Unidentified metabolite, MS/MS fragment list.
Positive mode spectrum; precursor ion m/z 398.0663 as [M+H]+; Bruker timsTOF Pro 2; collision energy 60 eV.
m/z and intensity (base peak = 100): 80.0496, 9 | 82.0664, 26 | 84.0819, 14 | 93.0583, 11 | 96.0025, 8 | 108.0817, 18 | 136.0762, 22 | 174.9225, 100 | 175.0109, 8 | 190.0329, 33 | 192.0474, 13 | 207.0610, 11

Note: [M+H]+ assumed; M = 398.0663 - 1.0073 = 397.0590 Da.
The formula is C15H20BrN5OS (+4.6 ppm, RDBE 8).
Working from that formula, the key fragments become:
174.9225 C5H4BrS+, loss of C10H17N5O
96.0025 C5H4S+, loss of C10H17BrN5O
84.0819 C5H10N+, loss of C10H11BrN4OS; tetrahydropyridinium (piperidine type)
82.0664 C5H8N+, loss of C10H13BrN4OS
Annotation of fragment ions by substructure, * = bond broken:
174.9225 *Cc1csc(Br)c1
96.0025 *Cc1csc(*)c1
84.0819 *C1CCNCC1
82.0664 *C1CCNCC1
In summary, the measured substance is Cc1c(C(=O)N(C)Cc2csc(Br)c2)nnn1C1CCNCC1, of composition C15H20BrN5OS.
